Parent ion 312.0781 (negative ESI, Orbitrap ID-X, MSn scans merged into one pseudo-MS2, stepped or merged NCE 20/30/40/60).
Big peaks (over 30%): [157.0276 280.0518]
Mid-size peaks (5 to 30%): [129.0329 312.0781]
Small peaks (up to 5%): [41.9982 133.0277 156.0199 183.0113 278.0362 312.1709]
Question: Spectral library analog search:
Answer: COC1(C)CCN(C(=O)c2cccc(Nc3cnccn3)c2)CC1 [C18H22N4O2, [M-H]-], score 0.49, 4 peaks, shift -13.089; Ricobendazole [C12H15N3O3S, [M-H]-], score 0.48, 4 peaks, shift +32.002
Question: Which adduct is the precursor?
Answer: [M-H]-
Question: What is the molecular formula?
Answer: C16H12FN3O3
Question: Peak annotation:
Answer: 280.0518 C15H7FN3O2-; 157.0276 C8H3N3O-; 129.0329 C7H3N3-
Question: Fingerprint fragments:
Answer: 41.9982 = cyanate
Question: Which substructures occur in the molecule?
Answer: ketone; methoxy; carbamate; benzene ring; imidazole; aryl fluoride
Question: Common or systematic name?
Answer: Flubendazole
Question: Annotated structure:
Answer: COC(=O)Nc1nc2ccc(C(=O)c3ccc(F)cc3)cc2[nH]1
